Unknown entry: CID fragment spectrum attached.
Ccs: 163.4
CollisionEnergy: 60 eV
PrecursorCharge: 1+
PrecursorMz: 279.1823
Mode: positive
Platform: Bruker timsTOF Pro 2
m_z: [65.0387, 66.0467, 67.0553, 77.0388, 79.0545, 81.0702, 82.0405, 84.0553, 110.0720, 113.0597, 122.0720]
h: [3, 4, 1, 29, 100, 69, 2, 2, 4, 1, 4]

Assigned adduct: [M+H]+. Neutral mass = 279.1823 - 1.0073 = 278.1750 Da.
10 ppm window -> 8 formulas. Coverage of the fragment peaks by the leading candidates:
C11H23FN4O3 -1.4 ppm, 39%
C14H22N4O2 +2.7 ppm, 100%
C12H27N2O3P -3.3 ppm, 40%
Note: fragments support C14H22N4O2 best. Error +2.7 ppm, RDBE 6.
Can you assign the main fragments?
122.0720 C6H8N3+, loss of C8H15NO2
110.0720 C5H8N3+, loss of C9H15NO2
81.0702 C6H9+, loss of C8H14N4O2
79.0545 C6H7+, loss of C8H16N4O2
77.0388 C6H5+, loss of C8H18N4O2
66.0467 C5H6+, loss of C9H17N4O2
Structural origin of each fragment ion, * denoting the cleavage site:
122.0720 *Cc1nncn1C1CC1
110.0720 *c1nncn1C1CC1
81.0702 *CCC1(*)CCC1
79.0545 *CCC1(*)CCC1
Hence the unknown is COCCC1(C(=O)NCc2nncn2C2CC2)CCC1, corresponding to C14H22N4O2.
